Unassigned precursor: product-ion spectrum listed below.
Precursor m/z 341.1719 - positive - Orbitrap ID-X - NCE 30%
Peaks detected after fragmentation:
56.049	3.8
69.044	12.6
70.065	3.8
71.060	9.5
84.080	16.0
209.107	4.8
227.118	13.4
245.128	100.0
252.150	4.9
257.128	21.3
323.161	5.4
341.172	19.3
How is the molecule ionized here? [M+H]+. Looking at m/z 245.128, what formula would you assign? C14H17N2O2+. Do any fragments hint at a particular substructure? 84.080 = tetrahydropyridinium (piperidine type). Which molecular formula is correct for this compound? C17H20N6O2. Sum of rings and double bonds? 11. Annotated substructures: carboxylic acid; tertiary amine; benzene ring; indole; piperidine. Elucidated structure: Cn1nnc(CN2CCC(c3c[nH]c4ccc(C(=O)O)cc34)CC2)n1.
